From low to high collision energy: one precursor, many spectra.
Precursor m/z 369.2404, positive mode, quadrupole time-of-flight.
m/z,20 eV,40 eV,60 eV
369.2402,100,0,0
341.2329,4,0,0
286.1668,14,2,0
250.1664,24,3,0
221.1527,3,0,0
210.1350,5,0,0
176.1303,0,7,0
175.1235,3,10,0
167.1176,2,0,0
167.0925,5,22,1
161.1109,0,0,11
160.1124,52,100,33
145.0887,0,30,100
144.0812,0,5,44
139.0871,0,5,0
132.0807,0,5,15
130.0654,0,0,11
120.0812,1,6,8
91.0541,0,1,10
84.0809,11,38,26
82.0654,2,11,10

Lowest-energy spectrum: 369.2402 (C20H29N6O+) on top. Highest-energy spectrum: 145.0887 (C10H11N+) on top.
Ion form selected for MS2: [M+H]+. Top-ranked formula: C20H28N6O. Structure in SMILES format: Cc1c(C(=O)N2Cc3ccccc3N(C)CC2C)nnn1C1CCNCC1.
